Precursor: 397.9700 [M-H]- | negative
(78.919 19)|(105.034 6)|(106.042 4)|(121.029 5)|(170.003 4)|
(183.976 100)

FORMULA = C15H14BrNO5S
DIAGNOSTIC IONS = 78.919 = bromide
SMILES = COc1ccc(C(=O)O)cc1S(=O)(=O)Nc1ccc(C)cc1Br
INSTRUMENT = Bruker timsTOF Pro 2
COLLISION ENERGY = 40 eV
CCS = 177.0
